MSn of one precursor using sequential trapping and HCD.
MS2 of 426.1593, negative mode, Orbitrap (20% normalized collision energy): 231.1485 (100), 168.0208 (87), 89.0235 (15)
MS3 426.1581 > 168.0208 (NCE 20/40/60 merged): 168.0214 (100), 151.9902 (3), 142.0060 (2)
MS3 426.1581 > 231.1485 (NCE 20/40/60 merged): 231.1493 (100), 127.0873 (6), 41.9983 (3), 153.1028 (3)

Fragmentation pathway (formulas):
C23H25ClN3O3- -(C9H6ClNO2)-> C14H19N2O-
1. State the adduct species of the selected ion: [M-H]-
2. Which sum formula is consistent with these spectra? C23H26ClN3O3
3. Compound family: Benzoxazines
4. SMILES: CC(NC(=O)C1CCN(C(=O)N2CCOc3ccc(Cl)cc32)CC1)c1ccccc1
5. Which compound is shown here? 1-(6-CHLORO-3,4-DIHYDRO-2H-1,4-BENZOXAZINE-4-CARBONYL)-N-(1-PHENYLETHYL)PIPERIDINE-4-CARBOXAMIDE
